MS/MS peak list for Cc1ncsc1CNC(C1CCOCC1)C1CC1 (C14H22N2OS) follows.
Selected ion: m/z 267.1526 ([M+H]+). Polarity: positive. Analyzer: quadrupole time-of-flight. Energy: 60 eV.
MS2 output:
77.040: 1.00 = C6H5+
91.055: 0.55 = C7H7+
112.022: 0.51 = C5H6NS+
79.055: 0.41 = C6H7+
85.012: 0.29
100.022: 0.23 = C4H6NS+
67.055: 0.21 = C5H7+
93.070: 0.16 = C7H9+
95.086: 0.13 = C7H11+
81.071: 0.12 = C6H9+
83.050: 0.06 = C5H7O+
65.040: 0.05 = C5H5+
73.012: 0.04
105.070: 0.03 = C8H9+
